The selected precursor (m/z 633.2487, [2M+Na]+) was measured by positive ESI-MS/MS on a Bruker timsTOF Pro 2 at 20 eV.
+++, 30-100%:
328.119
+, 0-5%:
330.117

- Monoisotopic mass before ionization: 305.1295
- What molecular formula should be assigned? C16H20ClN3O
